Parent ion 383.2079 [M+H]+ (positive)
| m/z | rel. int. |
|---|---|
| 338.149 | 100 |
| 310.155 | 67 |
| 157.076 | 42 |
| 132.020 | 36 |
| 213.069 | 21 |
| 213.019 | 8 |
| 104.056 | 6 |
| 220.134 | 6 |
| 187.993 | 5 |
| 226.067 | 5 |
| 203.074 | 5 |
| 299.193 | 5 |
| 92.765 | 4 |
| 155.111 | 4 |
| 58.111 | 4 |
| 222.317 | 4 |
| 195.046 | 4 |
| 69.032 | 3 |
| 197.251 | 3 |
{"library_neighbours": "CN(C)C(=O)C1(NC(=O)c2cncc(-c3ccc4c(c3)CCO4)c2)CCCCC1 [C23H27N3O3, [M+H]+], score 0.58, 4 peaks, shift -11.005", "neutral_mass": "382.2005", "candidate_formulas": "C21H26N4O3 (+0.3 ppm), C18H33ClF2N2S (-3.9 ppm), C20H31ClN2O3 (-4.4 ppm), C19H23FN8 (-6.1 ppm); 60 CHNOPSFCl formulas within 10 ppm", "formula": "C21H26N4O3", "smiles": "C(NC(=O)c1ccc(-c2nc(C3CC3)no2)cc1)C1(C(=O)N(C)C)CCCC1", "instrument": "Bruker timsTOF Pro 2", "collision_energy": "20/40/60 eV combined", "ccs": "218.6"}
